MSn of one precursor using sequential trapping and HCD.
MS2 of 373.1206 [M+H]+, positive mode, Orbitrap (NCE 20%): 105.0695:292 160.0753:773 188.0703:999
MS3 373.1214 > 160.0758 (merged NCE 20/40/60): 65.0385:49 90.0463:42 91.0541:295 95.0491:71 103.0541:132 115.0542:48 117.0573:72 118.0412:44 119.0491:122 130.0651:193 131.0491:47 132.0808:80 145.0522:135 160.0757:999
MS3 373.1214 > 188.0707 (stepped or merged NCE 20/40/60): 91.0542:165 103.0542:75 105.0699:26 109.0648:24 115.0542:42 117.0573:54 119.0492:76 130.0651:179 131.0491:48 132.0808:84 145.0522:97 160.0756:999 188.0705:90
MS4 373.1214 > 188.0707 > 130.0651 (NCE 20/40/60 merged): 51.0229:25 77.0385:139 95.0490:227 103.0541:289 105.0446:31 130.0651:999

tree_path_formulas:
C19H21N2O4S+ -(C9H11NO3S)-> C10H10NO+
C19H21N2O4S+ -(C8H11NO2S)-> C11H10NO2+ -(C2H2O2)-> C9H8N+
{"formula": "C19H20N2O4S", "smiles": "Cc1ccccc1CS(=O)(=O)NC(=O)CN1CCc2ccccc2C1=O"}
